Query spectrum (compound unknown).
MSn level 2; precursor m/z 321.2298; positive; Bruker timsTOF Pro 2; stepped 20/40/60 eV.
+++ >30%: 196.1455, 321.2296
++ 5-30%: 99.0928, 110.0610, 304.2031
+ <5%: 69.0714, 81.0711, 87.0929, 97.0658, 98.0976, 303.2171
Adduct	[M+H]+
Formula	C17H28N4O2
Smiles	Cc1nc(CN2CCN(C(=O)C3(CN)CCCC3)CC2)oc1C
